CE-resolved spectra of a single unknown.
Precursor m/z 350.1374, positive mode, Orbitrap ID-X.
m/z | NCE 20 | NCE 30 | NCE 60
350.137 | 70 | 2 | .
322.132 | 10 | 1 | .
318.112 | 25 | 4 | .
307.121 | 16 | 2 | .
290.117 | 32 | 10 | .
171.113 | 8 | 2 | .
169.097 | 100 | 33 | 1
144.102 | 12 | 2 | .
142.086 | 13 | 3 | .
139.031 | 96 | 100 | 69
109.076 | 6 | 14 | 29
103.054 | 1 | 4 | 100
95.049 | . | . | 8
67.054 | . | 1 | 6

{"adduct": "[M+H]+", "fragments": "318.112 C15H17ClN5O+, 290.117 C14H17ClN5+, 144.102 C7H14NO2+, 142.086 C7H12NO2+, 139.031 C8H8Cl+, 103.054 C8H7+", "formula": "C16H20ClN5O2", "smiles": "COC(=O)C1CCN(c2nnnn2CCc2ccc(Cl)cc2)CC1"}
